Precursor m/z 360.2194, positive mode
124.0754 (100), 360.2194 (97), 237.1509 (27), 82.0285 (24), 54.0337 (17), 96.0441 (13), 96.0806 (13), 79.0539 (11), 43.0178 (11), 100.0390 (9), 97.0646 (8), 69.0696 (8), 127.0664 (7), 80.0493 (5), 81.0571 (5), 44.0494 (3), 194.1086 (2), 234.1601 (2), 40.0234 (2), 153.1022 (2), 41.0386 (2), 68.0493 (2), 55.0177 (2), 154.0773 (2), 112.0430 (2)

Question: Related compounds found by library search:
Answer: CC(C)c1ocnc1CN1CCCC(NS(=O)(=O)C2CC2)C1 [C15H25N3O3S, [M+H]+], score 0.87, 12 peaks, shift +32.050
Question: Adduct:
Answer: [M+H]+
Question: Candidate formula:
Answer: C19H26FN5O
Question: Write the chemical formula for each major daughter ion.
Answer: 237.1509 C12H18FN4+; 124.0754 C7H10NO+; 96.0806 C6H10N+; 96.0441 C5H6NO+; 82.0285 C4H4NO+; 79.0539 C6H7+; 69.0696 C5H9+; 54.0337 C3H4N+
Question: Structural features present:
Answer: tertiary amine; pyrrolidine; pyrimidine; aryl fluoride
Question: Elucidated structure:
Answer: CCc1ncnc(N2CC3CN(Cc4ncoc4C(C)C)CC3C2)c1F
Question: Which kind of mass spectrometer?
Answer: Orbitrap ID-X, MSn scans merged into one pseudo-MS2
Question: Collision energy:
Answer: NCE 20/40/45/60 merged
